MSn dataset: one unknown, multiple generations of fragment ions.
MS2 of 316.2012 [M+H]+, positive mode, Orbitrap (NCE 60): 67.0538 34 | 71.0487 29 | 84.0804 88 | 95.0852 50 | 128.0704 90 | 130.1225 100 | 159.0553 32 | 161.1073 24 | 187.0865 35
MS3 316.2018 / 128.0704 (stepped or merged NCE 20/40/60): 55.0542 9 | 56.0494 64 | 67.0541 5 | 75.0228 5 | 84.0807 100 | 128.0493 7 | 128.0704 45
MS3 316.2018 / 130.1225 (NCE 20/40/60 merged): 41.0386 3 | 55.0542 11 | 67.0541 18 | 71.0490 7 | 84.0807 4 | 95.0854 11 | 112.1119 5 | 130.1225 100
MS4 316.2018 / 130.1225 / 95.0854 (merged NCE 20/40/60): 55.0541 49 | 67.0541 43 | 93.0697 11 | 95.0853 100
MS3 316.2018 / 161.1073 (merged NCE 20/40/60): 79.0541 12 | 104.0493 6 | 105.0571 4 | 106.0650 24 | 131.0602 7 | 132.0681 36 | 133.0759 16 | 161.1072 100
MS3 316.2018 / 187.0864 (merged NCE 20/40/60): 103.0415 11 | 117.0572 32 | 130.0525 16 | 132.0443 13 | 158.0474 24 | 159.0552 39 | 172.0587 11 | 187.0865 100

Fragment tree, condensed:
C18H26N3O2+, minus C12H16N2 gives C6H10NO2+
C18H26N3O2+, minus C11H10N2O gives C7H16NO+, minus H5NO gives C7H11+
C18H26N3O2+, minus C8H13NO2 gives C10H13N2+
C18H26N3O2+, minus C7H15NO gives C11H11N2O+
What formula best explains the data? C18H25N3O2. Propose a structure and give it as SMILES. CCn1cc(NC(=O)N2CCCCC2CCO)c2ccccc21.
